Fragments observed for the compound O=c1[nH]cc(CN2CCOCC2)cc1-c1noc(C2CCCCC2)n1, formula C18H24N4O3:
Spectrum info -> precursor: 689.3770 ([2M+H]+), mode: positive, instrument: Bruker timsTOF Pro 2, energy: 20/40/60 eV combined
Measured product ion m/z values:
150.067	65	C7H8N3O+
258.125	302	C14H16N3O2+
260.140	317	C14H18N3O2+
345.194	999	C18H25N4O3+
CCS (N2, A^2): 261.7
